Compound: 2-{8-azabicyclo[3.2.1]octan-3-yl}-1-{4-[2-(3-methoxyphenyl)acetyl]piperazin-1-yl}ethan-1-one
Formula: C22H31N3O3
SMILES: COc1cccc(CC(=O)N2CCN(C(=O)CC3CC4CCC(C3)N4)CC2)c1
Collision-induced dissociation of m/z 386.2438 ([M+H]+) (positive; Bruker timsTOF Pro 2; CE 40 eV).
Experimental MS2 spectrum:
         M/Z    Rel. Int.        label
======================================
     87.0919           19     C4H11N2+
     93.0698            6        C7H9+
    121.0651           10       C8H9O+
    135.0806            7      C9H11O+
    152.1075          100     C9H14NO+
    221.1653            6   C13H21N2O+
    235.1447           26  C13H19N2O2+
    369.2173            7  C22H29N2O3+
CCS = 183.8
